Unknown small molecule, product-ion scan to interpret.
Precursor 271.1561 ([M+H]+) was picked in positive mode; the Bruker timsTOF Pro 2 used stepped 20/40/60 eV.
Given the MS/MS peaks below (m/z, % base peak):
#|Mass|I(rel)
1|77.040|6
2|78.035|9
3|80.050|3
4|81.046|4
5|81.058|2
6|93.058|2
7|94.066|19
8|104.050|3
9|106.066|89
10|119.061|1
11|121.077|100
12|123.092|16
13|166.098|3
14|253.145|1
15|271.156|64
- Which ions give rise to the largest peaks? 123.092 C7H11N2+, 121.077 C7H9N2+, 106.066 C7H8N+, 94.066 C6H8N+, 78.035 C5H4N+
- Proposed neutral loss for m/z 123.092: C8H8N2O
- What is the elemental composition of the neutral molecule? C15H18N4O
- Tentative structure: O=C(NCCc1ccccn1)C1CCCc2[nH]ncc21
